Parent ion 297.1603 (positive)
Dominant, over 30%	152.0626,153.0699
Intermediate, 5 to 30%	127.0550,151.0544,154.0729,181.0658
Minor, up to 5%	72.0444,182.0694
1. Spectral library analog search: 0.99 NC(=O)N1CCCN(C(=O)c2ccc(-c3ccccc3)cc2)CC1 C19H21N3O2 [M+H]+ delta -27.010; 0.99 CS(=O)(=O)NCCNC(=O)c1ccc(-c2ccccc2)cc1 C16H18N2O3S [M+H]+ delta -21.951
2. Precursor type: [M+H]+
3. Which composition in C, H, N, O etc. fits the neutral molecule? C18H20N2O2
4. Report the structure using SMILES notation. CN(C)C(=O)CCNC(=O)c1ccc(-c2ccccc2)cc1
5. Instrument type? Bruker timsTOF Pro 2
6. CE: 60 eV
7. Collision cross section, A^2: 178.2
